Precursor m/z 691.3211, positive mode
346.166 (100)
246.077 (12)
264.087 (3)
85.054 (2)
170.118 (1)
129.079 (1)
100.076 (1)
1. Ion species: [2M+H]+
2. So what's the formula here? C19H23NO5
3. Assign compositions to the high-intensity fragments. 346.166 C19H24NO5+; 246.077 C13H12NO4+
4. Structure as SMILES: CC(C)CC1COCCN1C(=O)COc1ccc2ccc(=O)oc2c1
5. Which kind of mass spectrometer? Bruker timsTOF Pro 2
6. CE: stepped 20/40/60 eV
7. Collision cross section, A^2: 245.3
